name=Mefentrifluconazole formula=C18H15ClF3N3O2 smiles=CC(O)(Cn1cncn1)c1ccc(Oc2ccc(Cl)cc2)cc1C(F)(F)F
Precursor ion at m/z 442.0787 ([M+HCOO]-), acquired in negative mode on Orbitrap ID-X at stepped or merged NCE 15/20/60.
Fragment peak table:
major (above 30% of base peak) at m/z 44.998, 124.051 [C5H6N3O-].
minor (below 5%) at m/z 82.030, 82.041 [C3H4N3-].
